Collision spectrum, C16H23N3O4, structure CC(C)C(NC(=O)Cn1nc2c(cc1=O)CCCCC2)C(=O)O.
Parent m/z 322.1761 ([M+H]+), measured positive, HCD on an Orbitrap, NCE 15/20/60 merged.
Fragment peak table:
mz,intensity,formula
107.0599,2,C6H7N2+
148.0752,2,C9H10NO+
149.0833,2,C9H11NO+
149.1068,13,C9H13N2+
177.1018,67,C10H13N2O+
195.1124,3,
205.0971,100,C11H13N2O2+
322.1761,6,C16H24N3O4+
